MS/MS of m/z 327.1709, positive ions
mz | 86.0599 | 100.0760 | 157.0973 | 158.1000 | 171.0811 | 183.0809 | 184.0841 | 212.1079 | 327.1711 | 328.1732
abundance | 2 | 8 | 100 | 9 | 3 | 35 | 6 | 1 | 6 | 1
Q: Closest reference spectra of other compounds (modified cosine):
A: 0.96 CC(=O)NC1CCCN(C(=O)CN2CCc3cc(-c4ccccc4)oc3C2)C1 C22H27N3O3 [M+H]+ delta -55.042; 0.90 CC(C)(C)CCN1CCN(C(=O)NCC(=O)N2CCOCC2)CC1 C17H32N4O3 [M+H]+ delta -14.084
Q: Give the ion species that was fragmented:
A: [M+H]+
Q: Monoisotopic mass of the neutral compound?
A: 326.1630
Q: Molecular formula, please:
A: C19H22N2O3
Q: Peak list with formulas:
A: 183.0809 C13H11O+, 171.0811 C12H11O+, 157.0973 C7H13N2O2+, 100.0760 C5H10NO+
Q: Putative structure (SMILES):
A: O=C(CN1CCc2cc(-c3ccccc3)oc2C1)N1CCOCC1
Q: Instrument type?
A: Bruker timsTOF Pro 2
Q: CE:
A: 20 eV
Q: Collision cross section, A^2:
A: 187.1
